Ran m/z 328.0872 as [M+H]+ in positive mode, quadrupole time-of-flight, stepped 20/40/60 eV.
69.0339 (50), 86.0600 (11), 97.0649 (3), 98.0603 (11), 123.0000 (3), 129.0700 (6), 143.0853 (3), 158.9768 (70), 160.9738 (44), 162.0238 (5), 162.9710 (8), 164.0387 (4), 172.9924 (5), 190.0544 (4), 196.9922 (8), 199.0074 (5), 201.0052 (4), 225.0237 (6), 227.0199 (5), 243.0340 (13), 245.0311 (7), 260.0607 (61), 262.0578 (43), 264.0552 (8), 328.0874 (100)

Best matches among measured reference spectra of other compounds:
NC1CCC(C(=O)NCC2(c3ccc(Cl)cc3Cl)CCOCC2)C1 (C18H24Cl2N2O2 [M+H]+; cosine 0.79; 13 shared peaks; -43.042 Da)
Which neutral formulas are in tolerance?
C10H8F3N9O (-1.4 ppm), C16H19Cl2NO2 (+2.0 ppm), C10H19FN3O4PS (-5.7 ppm), C12H17N5O2S2 (-7.5 ppm), C9H18ClN5O4S (+9.5 ppm); 73 CHNOPSFCl formulas within 10 ppm
Give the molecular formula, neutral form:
C16H19Cl2NO2
Which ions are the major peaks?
260.0607 C12H16Cl2NO+; 158.9768 C7H5Cl2+; 69.0339 C4H5O+
Equivalents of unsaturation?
7
Any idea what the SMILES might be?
O=C(NCC1(c2ccc(Cl)cc2Cl)CCOCC1)C1CC1
